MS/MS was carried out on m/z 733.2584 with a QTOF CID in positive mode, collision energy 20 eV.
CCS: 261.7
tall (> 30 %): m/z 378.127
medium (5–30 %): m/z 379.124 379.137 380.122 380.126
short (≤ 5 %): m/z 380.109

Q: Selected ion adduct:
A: [2M+Na]+
Q: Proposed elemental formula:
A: C19H21N3O2S
